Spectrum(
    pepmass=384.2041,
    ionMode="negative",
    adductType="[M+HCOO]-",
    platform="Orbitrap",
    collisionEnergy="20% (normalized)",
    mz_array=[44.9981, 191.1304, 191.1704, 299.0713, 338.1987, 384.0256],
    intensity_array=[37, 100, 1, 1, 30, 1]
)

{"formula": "C19H25N5O", "fragments": "338.1987 C19H24N5O-, 191.1304 C10H15N4-", "neutral_losses": "CH2O2 (formic acid from the adduct) to 338.1987", "smiles": "Cc1cc(NC2CCN(C(=O)Nc3ccc(C)c(C)c3)CC2)ncn1"}
